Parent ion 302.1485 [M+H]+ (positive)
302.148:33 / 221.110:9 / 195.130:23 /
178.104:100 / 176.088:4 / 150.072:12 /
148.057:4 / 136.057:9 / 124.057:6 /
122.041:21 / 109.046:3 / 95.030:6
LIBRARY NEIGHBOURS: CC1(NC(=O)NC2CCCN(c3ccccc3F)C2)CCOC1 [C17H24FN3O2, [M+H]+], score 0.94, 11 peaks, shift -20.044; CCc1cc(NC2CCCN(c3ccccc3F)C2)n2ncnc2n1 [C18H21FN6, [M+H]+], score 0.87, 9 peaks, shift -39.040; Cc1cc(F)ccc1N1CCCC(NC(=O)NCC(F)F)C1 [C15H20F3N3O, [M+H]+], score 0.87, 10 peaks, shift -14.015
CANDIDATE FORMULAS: C14H18F3N3O (+3.4 ppm), C8H20FN5O6 (+4.9 ppm), C17H17F2N3 (+7.2 ppm), C11H22F3N3OS (-7.8 ppm); 29 CHNOPSFCl formulas within 10 ppm
FORMULA: C14H18F3N3O
FRAGMENTS: 195.130 C8H17F2N2O+; 178.104 C8H14F2NO+; 122.041 C4H6F2NO+
SMILES: O=C(NCC(F)F)NC1CCCN(c2ccccc2F)C1
NAME: 3-(2,2-difluoroethyl)-1-[1-(2-fluorophenyl)piperidin-3-yl]urea
INSTRUMENT: Bruker timsTOF Pro 2
COLLISION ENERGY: stepped 20/40/60 eV
CCS: 164.3
